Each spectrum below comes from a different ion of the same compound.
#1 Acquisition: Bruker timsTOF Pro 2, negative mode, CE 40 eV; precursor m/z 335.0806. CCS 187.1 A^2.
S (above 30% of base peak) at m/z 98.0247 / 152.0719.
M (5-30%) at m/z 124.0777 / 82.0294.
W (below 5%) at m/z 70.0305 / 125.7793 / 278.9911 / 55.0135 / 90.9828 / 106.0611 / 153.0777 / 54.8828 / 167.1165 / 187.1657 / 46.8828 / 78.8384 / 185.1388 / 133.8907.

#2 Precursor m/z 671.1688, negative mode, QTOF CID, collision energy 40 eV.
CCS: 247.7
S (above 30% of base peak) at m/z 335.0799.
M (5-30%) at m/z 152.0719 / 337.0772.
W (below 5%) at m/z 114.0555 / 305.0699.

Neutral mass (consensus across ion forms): 336.0879 from 335.0806 as [M-H]-; 336.0880 from 671.1688 as [2M-H]-
Formula: C16H17ClN2O4
Fragments: from the [M-H]- precursor, 152.0719 C8H10NO2-; 124.0777 C7H10NO-; 98.0247 C4H4NO2-; 82.0294 C4H4NO-; 70.0305 C3H4NO-
Smiles: O=C(O)C1CCN(C(=O)C2CC(=O)N(c3ccc(Cl)cc3)C2)C1
